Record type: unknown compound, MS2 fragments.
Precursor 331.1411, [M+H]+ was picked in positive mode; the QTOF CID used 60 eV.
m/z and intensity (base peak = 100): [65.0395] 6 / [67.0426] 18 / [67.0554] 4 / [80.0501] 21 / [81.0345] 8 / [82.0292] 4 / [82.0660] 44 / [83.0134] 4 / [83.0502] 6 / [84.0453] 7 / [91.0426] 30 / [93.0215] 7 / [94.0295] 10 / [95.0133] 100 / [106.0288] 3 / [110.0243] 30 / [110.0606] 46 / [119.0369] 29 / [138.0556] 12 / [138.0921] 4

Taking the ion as [M+H]+, the neutral mass is 331.1411 - 1.0073 = 330.1338 Da.
Searched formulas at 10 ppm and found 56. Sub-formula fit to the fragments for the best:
C13H19FN4O5 -0.4 ppm, 100%
C14H23N2O5P -1.9 ppm, 100%
C16H18N4O4 +3.1 ppm, 100%
Equal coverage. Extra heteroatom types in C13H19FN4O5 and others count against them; C16H18N4O4 stands (+3.1 ppm, RDBE 10).
Main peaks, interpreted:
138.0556 C7H8NO2+, loss of C9H11N3O2
110.0606 C6H8NO+, loss of C10H11N3O3
94.0295 C5H4NO+, loss of C11H15N3O3
91.0426 C6H5N+, loss of C10H14N3O4
82.0660 C5H8N+, loss of C11H11N3O4
80.0501 C5H6N+, loss of C11H13N3O4
67.0426 C4H5N+, loss of C12H14N3O4
Each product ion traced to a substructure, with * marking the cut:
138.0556 *CNC(=O)C1(C(*)=O)CCC1
110.0606 *CNC(=O)C1(*)CCC1
The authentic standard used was N1-cyclopropyl-N'1-{[5-(furan-2-yl)-1,2,4-oxadiazol-3-yl]methyl}cyclobutane-1,1-dicarboxamide, C16H18N4O4, SMILES O=C(NCc1noc(-c2ccco2)n1)C1(C(=O)NC2CC2)CCC1.
